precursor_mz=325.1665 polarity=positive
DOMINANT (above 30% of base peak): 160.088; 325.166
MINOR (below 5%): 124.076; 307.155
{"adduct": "[M+H]+", "formula": "C18H20N4O2", "smiles": "Cc1noc(C)c1C(C)CC(=O)Nc1ccccc1-c1ncc[nH]1", "instrument": "Bruker timsTOF Pro 2", "collision_energy": "20 eV", "ccs": "171.9"}
